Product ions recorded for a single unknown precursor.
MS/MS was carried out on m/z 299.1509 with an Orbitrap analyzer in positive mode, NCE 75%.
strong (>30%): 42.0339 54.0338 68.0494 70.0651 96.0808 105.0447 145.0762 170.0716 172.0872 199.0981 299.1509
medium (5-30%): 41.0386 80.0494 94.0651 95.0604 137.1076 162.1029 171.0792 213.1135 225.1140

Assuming [M+H]+, what neutral mass results? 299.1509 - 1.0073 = 298.1436 Da.
14 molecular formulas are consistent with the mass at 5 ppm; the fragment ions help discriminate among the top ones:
C9H18N10S -0.1 ppm, 67%
C13H19FN4O3 -1.7 ppm, 67%
C16H18N4O2 +2.2 ppm, 100%
C14H23N2O3P -3.4 ppm, 65%
C8H22N6O4S +4.4 ppm, 77%
The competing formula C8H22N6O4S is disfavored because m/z 162.1029, explained by C16H18N4O2 as C9H12N3+, is not a subformula ion of it.
Best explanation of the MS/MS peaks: C16H18N4O2 (+2.2 ppm, RDBE 10).
Here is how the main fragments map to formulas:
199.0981 C11H11N4+, loss of C5H8O2
172.0872 C10H10N3+, loss of C6H9NO2
170.0716 C10H8N3+, loss of C6H11NO2
105.0447 C6H5N2+, loss of C10H14N2O2
96.0808 C6H10N+, loss of C10H9N3O2
70.0651 C4H8N+, loss of C12H11N3O2
42.0339 C2H4N+, loss of C14H15N3O2
Compound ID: 7-[6-methyl-2-(pyridin-3-yl)pyrimidin-4-yl]-3,9-dioxa-7-azabicyclo[3.3.1]nonane; molecular formula C16H18N4O2; SMILES Cc1cc(N2CC3COCC(C2)O3)nc(-c2cccnc2)n1
